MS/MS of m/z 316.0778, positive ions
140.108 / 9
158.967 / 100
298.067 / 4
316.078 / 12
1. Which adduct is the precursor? [M+H]+
2. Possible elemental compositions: C11H13N3O8 (+0.8 ppm), C14H18ClNO3S (+3.0 ppm), C15H13N3O3S (+8.8 ppm); 60 CHNOPSFCl formulas within 10 ppm
3. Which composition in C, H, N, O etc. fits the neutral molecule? C14H18ClNO3S
4. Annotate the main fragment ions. 298.067 C14H17ClNO2S+, 158.967 C6H4ClOS+, 140.108 C8H14NO+
5. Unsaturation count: 6
6. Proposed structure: Cc1csc(C(=O)N2CCCCC2CCC(=O)O)c1Cl
7. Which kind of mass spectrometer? Bruker timsTOF Pro 2
8. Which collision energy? 20 eV
9. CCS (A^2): 166.2
